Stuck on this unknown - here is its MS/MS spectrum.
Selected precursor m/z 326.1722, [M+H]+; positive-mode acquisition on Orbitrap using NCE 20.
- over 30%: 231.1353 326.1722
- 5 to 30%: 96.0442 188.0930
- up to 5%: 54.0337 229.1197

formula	C16H19N7O
smiles	c1noc(C)c1CN1CCN(c2cc(-n3cccn3)ncn2)CC1
